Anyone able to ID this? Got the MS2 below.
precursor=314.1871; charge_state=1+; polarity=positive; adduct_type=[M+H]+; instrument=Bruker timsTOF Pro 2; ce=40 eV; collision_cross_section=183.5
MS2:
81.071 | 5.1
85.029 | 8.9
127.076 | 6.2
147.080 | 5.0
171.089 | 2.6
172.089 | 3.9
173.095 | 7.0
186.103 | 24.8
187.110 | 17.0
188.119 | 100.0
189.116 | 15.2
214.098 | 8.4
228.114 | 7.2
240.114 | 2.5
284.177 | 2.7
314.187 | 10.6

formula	C18H23N3O2
smiles	Cn1c(C2CC2)nc2cc(NC(=O)CCC3CCCO3)ccc21
